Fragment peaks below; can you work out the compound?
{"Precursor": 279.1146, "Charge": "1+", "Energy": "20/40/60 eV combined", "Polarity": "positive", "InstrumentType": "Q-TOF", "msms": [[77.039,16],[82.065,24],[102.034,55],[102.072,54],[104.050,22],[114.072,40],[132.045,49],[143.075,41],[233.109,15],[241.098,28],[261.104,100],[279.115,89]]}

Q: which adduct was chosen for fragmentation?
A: [M+H]+
Q: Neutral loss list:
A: H2O (water) to 261.104
Q: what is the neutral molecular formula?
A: C14H15FN2O3
Q: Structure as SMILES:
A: C(#N)c1ccccc1OCC(=O)N1CC(F)CC1CO
Q: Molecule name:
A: 2-{2-[(2S,4S)-4-fluoro-2-(hydroxymethyl)pyrrolidin-1-yl]-2-oxoethoxy}benzonitrile
